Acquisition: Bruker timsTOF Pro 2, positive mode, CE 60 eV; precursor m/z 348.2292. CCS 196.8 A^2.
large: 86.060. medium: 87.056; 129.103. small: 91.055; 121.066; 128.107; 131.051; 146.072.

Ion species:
[M+H]+
Give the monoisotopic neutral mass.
347.2209
Which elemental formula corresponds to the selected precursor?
C19H30N3O3+
MS2 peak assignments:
129.103 C6H13N2O+, 86.060 C4H8NO+
Identify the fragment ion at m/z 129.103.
C6H13N2O+
Lost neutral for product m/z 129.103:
C13H17NO2
Are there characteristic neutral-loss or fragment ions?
91.055 = benzyl/tropylium
Which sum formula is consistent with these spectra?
C19H29N3O3
DBE:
7
Which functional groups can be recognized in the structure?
amide; methoxy; urea; benzene ring
SMILES:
COc1cccc(C2CC(NC(=O)N(CCNC(C)=O)C(C)C)C2)c1
